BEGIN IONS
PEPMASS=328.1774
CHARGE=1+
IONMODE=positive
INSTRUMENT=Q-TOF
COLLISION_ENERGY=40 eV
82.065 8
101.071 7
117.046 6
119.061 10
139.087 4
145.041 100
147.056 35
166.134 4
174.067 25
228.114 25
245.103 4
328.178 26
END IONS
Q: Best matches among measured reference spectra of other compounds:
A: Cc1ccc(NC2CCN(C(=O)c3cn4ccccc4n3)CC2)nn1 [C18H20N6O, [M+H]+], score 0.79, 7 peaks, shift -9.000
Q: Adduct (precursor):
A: [M+H]+
Q: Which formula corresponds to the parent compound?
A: C17H21N5O2
Q: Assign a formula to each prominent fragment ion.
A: 228.114 C13H14N3O+, 147.056 C8H7N2O+, 145.041 C8H5N2O+
Q: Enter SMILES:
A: O=C(c1ccc2nccn2c1)N1CCC(N2CCCNC2=O)CC1
